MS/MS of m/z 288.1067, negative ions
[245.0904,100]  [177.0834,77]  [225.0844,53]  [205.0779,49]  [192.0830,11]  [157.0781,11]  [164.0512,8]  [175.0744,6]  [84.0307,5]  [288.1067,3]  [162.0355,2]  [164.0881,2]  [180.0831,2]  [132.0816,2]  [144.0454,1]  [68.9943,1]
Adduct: [M-H]-. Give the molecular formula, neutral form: C11H14F3N5O. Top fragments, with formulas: 175.0744 C9H10F3-, 84.0307 CH2N5-. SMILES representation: O=C(Nc1nnn[nH]1)C1C2CCC(CC2)C1C(F)(F)F. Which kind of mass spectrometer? Bruker timsTOF Pro 2. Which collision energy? 40 eV. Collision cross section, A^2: 168.9.
